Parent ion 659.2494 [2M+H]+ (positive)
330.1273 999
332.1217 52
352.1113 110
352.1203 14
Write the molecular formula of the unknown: C17H19N3O2S. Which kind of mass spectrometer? Bruker timsTOF Pro 2. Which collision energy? 20 eV. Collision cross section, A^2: 250.7.
